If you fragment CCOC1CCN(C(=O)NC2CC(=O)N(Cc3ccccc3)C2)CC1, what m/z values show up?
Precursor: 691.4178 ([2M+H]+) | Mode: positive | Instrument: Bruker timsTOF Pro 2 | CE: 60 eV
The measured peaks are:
84.082	161	C5H10N+
91.055	172	C7H7+
96.045	44	C5H6NO+
112.113	74	C7H14N+
127.087	58	C6H11N2O+
128.072	276	C6H10NO2+
130.123	60	C7H16NO+
156.103	476	C8H14NO2+
173.129	52	C8H17N2O2+
174.092	999	C11H12NO+
217.097	37	C12H13N2O2+
346.214	97	C19H28N3O3+
Ion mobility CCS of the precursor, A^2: 266.2
